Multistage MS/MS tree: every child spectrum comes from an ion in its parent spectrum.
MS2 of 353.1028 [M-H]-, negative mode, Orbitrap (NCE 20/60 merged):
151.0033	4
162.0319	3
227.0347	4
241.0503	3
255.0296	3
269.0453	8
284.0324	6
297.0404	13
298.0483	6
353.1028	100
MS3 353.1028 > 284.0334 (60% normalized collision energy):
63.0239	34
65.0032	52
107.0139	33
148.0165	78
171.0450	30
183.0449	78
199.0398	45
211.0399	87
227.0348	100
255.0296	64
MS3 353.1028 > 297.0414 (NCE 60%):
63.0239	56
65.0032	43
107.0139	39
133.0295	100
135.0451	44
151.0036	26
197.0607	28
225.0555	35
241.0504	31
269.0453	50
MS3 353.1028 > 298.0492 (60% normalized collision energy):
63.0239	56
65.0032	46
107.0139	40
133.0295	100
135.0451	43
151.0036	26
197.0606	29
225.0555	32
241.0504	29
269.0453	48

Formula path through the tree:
C20H17O6- -(C5H9)-> C15H8O6-
C20H17O6- -(C4H8)-> C16H9O6-
C20H17O6- -(C4H7)-> C16H10O6-
Question: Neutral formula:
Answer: C20H18O6
Question: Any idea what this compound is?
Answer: Glycyrrhisoflavone
Question: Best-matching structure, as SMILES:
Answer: CC(C)=CCc1cc(-c2coc3cc(O)cc(O)c3c2=O)cc(O)c1O
Question: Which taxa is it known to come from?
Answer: Glycyrrhiza uralensis, Glycyrrhiza inflata
